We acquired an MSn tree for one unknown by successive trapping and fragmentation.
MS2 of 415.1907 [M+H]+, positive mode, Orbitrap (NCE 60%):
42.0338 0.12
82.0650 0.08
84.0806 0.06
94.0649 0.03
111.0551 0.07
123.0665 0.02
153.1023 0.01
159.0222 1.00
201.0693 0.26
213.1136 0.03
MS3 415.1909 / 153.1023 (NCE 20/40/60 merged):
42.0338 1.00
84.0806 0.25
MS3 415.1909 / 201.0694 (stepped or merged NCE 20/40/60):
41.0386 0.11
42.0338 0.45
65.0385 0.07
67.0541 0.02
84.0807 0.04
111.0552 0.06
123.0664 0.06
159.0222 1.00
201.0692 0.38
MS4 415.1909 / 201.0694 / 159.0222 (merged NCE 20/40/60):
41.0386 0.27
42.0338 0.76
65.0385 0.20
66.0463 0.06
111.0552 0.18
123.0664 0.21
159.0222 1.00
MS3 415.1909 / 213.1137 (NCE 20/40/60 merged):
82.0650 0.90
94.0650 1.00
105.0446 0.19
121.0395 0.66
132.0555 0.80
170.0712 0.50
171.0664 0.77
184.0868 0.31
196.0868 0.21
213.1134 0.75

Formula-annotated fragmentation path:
C20H27N6O2S+, minus C12H14N4 gives C8H13N2O2S+, minus C3H6 gives C5H7N2O2S+
C20H27N6O2S+, minus C8H14N2O2S gives C12H13N4+
FORMULA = C20H26N6O2S
SMILES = Cc1nn(C(C)C)c(C)c1S(=O)(=O)N1CCC2CN(c3ccc(C#N)cn3)CC21
